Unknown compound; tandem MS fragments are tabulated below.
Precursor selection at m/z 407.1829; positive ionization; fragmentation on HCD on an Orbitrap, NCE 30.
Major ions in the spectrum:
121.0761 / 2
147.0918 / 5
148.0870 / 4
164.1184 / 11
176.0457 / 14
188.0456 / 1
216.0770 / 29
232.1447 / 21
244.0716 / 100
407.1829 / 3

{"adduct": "[M+H]+", "formula": "C21H22N6O3", "smiles": "O=C(CCCn1ncn2c(cc3occc32)c1=O)N1CCN(c2ccccn2)CC1", "name": "7-{4-OXO-4-[4-(2-PYRIDYL)PIPERAZINO]BUTYL}FURO[2',3':4,5]PYRROLO[1,2-D][1,2,4]TRIAZIN-8(7H)-ONE"}
